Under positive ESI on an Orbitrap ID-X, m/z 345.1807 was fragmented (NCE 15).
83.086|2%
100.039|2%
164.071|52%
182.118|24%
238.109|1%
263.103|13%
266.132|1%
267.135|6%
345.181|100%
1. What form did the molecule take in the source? [M+H]+
2. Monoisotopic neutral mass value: 344.1736
3. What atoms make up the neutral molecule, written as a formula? C19H24N2O4
4. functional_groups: amide, lactam, benzene ring
5. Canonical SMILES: CC(NC(=O)C1CC(=O)N(c2ccc3c(c2)OCCO3)C1)C1CCC1
